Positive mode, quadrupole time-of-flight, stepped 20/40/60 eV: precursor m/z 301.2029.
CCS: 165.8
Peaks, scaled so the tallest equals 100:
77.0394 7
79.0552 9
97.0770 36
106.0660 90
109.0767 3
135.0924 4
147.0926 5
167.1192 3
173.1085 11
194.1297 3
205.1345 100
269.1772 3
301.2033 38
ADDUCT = [M+H]+
FRAGMENTS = 205.1345 C12H17N2O+, 194.1297 C10H16N3O+, 173.1085 C11H13N2+, 147.0926 C9H11N2+, 135.0924 C8H11N2+, 106.0660 C7H8N+, 97.0770 C5H9N2+, 77.0394 C6H5+
FORMULA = C17H24N4O
RDBE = 8
SMILES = COC1CC(c2nc(C)c(C)[nH]2)N(Cc2cccnc2C)C1
